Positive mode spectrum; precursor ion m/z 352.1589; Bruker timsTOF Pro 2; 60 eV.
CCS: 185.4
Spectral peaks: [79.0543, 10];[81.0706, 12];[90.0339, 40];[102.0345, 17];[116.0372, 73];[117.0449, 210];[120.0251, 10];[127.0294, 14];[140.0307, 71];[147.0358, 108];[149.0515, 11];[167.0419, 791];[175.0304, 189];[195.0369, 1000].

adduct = [M+H]+
formula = C16H19F2N5O2
fragments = 195.0369 C9H5F2N2O+; 175.0304 C9H4FN2O+; 167.0419 C8H5F2N2+; 147.0358 C8H4FN2+; 117.0449 C7H5N2+; 90.0339 C6H4N+
smiles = NC(=O)N1CCCC(CNC(=O)c2ccc3[nH]c(C(F)F)nc3c2)C1
